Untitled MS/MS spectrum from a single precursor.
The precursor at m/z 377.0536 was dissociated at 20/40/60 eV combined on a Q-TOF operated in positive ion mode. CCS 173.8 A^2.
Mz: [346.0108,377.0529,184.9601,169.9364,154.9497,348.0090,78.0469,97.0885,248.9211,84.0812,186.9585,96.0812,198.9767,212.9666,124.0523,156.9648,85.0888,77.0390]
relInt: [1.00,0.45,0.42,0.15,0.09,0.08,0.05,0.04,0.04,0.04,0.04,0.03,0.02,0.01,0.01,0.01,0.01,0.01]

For [M+H]+ the neutral molecule weighs 377.0536 - 1.0073 = 376.0463.
Elemental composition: C14H21BrN2O3S, +1.9 ppm, RDBE 5.
Peak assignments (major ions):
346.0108 C13H17BrNO3S+, loss of methylamine (CH5N)
248.9211 C7H6BrO3S+, loss of C7H16N2
184.9601 C7H6BrO+, loss of C7H16N2O2S
169.9364 C6H3BrO+, loss of C8H19N2O2S
154.9497 C6H4Br+, loss of C8H18N2O3S
97.0885 C6H11N+, loss of C8H11BrNO3S
84.0812 C5H10N+, loss of C9H12BrNO3S; tetrahydropyridinium (piperidine type)
78.0469 C6H6+, loss of C8H16BrN2O3S
Q: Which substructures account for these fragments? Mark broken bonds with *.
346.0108 *CC1CCN(S(=O)(=O)c2cc(OC)ccc2Br)CC1
248.9211 *S(=O)(=O)c1cc(OC)ccc1Br
184.9601 *c1cc(OC)ccc1Br
169.9364 *Oc1ccc(Br)c(*)c1
Taken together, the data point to CNCC1CCN(S(=O)(=O)c2cc(OC)ccc2Br)CC1 (C14H21BrN2O3S).
